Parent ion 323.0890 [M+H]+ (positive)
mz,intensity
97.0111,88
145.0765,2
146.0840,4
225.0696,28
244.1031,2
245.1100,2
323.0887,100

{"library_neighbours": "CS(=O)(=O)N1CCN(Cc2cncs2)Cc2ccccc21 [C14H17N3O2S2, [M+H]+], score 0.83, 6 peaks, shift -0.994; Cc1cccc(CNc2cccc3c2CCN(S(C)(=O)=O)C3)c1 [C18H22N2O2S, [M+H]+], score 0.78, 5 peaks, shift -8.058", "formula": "C15H18N2O2S2", "smiles": "CS(=O)(=O)N1CCN(Cc2ccsc2)Cc2ccccc21", "instrument": "Bruker timsTOF Pro 2", "collision_energy": "20 eV", "ccs": "167.6"}
